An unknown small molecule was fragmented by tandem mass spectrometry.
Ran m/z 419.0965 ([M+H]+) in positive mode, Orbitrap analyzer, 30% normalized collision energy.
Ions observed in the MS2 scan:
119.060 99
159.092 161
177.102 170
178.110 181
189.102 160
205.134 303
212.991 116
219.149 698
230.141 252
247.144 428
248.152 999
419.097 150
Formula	C20H23BrN2O3
Smiles	CC(C)(Oc1ccc(Br)cc1)C(=O)Nc1ccccc1N1CCOCC1
